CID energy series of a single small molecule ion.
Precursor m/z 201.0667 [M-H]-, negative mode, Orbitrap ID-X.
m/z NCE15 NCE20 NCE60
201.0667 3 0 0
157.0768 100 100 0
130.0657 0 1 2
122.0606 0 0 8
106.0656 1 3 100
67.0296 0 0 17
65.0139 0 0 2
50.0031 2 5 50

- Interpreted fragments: 157.0768 C10H9N2-; 67.0296 C3H3N2-; 50.0031 C3N-
- Determine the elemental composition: C11H10N2O2
- Elucidated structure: c1(C(=O)O)cc(C)ccc1-n1ccnc1
